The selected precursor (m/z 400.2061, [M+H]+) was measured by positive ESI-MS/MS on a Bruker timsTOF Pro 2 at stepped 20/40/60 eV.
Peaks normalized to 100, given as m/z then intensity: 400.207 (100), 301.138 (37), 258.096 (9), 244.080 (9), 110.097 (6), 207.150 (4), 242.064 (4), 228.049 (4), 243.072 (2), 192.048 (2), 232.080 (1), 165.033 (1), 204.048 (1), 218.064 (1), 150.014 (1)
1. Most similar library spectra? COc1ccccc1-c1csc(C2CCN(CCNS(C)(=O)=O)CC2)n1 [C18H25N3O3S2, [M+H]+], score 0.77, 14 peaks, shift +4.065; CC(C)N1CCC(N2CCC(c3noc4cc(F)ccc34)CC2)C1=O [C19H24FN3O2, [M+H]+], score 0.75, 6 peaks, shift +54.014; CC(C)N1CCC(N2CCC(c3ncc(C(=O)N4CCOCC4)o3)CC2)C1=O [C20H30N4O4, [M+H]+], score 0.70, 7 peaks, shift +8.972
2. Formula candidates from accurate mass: C22H29N3O2S (+1.9 ppm), C21H34ClNO2S (-2.6 ppm), C18H33Cl2F2N3 (-7.9 ppm); 77 CHNOPSFCl formulas within 10 ppm
3. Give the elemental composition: C22H29N3O2S
4. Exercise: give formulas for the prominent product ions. 301.138 C17H21N2OS+, 258.096 C15H16NOS+, 244.080 C14H14NOS+, 207.150 C12H19N2O+, 110.097 C7H12N+
5. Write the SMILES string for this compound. N1(C(C)C)CCC(N2CCC(c3nc(-c4ccccc4OC)cs3)CC2)C1=O
